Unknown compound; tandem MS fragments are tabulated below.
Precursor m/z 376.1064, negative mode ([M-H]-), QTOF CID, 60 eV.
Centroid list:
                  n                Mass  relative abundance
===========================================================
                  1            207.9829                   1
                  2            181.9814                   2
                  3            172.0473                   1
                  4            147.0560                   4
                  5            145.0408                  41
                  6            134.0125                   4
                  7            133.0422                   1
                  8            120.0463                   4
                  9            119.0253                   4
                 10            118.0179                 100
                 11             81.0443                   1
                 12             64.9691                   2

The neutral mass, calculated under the [M-H]- assumption, is 376.1064 + 1.0073 = 377.1137 Da.
Exam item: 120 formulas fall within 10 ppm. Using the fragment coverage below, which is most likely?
C14H18F3N5O2S +0.9 ppm, 100%
C11H17ClFN9O3 +2.6 ppm, 100%
C16H19N5O4S -5.6 ppm, 100%
Parsimony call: C16H19N5O4S (-5.6 ppm, RDBE 10) beats C14H18F3N5O2S, which covers the fragments equally but needs more heteroatom kinds.
Major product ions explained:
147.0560 C8H7N2O-, loss of C8H11N3O3S
145.0408 C8H5N2O-, loss of C8H13N3O3S
120.0463 C7H6NO-, loss of C9H12N4O3S
119.0253 C6H3N2O-, loss of C10H15N3O3S
Structural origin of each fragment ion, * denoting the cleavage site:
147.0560 *c1cnc2onc(CC)c2c1
145.0408 *c1cnc2onc(CC)c2c1
119.0253 *c1cnc2onc(*)c2c1
Candidate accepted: CCc1noc2ncc(S(=O)(=O)NC3CCOC3c3cnn(C)c3)cc12, C16H19N5O4S.
